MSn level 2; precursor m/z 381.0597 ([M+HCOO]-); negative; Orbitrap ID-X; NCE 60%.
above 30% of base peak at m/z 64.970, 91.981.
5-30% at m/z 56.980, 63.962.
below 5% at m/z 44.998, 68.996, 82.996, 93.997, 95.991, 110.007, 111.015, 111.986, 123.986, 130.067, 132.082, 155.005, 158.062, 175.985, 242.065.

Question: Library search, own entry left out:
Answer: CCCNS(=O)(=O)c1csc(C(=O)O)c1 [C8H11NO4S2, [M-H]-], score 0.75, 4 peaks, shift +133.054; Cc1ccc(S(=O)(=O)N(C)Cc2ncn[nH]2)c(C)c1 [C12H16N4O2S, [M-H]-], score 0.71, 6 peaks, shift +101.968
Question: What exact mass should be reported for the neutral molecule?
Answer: 336.0602
Question: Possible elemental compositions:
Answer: C10H18ClFO9 (-2.5 ppm), C15H16N2O3S2 (+3.8 ppm), C14H19Cl2FN2S (-4.5 ppm); 55 CHNOPSFCl formulas within 5 ppm
Question: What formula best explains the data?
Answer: C15H16N2O3S2
Question: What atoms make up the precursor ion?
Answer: C16H17N2O5S2-
Question: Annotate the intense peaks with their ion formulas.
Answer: 91.981 CH2NO2S-, 64.970 HO2S-, 63.962 O2S-
Question: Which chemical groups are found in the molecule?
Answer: amide; sulfonamide; benzene ring; thiophene
Question: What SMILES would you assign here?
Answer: CNS(=O)(=O)c1csc(C(=O)N2CCc3cccc(C)c32)c1
